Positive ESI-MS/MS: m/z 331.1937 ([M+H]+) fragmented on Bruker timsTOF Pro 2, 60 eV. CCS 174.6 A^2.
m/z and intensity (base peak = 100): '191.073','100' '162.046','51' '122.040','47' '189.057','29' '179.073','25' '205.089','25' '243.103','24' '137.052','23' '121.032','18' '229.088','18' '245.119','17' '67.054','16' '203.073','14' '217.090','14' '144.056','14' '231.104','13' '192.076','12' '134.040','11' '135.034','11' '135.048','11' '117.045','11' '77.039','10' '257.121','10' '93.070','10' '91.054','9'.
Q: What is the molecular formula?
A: C18H23FN4O
Q: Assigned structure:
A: c1(-c2nnc(N3CCCC4(CC4)C3)n2CCOC)ccccc1F
